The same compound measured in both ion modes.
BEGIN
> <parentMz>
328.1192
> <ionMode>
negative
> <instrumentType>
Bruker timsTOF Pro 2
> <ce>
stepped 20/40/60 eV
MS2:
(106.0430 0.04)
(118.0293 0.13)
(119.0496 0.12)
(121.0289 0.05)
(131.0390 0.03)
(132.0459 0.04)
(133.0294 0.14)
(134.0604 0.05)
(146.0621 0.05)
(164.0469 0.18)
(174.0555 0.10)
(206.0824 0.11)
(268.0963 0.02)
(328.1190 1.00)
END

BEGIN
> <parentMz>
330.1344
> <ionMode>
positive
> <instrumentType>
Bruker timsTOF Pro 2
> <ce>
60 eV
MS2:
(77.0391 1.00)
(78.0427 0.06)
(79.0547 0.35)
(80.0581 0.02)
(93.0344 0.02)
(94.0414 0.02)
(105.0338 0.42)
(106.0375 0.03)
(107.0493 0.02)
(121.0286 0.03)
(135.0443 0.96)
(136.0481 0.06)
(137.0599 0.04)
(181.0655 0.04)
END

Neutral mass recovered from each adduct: 329.1265 from 328.1192 as [M-H]-, 329.1271 from 330.1344 as [M+H]+.
formula	C18H19NO5
fragments	from the [M+H]+ precursor, 137.0599 C8H9O2+, 135.0443 C8H7O2+, 105.0338 C7H5O+, 79.0547 C6H7+, 77.0391 C6H5+
smiles	COC(=O)C(c1cccc(O)c1)N(C)Cc1cccc2c1OCO2
